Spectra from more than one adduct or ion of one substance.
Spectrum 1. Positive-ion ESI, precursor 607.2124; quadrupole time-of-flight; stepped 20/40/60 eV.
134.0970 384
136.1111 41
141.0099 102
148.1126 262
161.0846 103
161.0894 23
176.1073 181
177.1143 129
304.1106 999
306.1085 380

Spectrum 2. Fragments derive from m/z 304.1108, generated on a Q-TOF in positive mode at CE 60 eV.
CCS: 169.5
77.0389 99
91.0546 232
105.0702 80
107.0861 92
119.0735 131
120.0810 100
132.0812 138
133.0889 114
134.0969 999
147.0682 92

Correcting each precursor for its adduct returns 303.1026 from 607.2124 as [2M+H]+; 303.1035 from 304.1108 as [M+H]+.
Q: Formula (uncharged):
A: C17H18ClNO2
Q: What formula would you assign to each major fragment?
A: from the [2M+H]+ precursor, 304.1106 C17H19ClNO2+; 176.1073 C11H14NO+; 148.1126 C10H14N+; 141.0099 C7H6ClO+; 134.0970 C9H12N+
Q: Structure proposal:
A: Cc1cc(C)c(NC(=O)COc2ccccc2Cl)c(C)c1
